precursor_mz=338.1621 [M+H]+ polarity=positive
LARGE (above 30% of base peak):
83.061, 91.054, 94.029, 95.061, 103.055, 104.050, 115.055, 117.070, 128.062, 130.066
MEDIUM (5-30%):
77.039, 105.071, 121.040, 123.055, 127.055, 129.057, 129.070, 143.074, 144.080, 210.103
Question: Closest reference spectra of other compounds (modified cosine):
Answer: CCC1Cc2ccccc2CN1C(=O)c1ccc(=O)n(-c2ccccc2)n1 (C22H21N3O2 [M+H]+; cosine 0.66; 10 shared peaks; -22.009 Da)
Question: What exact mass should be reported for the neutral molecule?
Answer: 337.1539
Question: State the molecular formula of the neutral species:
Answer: C18H19N5O2
Question: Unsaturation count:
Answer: 12
Question: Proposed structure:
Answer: CC1(C)CC1(NC(=O)c1nnn2cc(C)[nH]c(=O)c12)c1ccccc1
Question: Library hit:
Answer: N-(2,2-dimethyl-1-phenylcyclopropyl)-6-methyl-4-oxo-4H,5H-[1,2,3]triazolo[1,5-a]pyrazine-3-carboxamide
Question: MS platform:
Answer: Bruker timsTOF Pro 2
Question: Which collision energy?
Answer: 60 eV
Question: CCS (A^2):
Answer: 183.2
